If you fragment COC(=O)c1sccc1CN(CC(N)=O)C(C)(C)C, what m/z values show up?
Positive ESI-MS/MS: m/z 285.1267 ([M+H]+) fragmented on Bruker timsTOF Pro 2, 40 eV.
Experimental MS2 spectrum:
97.0111/4 = C5H5S+;125.0062/96 = C6H5OS+;152.0174/15 = C7H6NOS+;155.0168/100 = C7H7O2S+;184.0439/2 = C8H10NO2S+
